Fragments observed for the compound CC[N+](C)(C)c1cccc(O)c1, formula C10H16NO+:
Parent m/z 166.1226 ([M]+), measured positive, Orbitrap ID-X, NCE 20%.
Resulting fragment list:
136.0758, int 2 (C8H10NO+)
137.0834, int 24 (C8H11NO+)
138.0913, int 22 (C8H12NO+)
166.1227, int 100 (C10H16NO+)
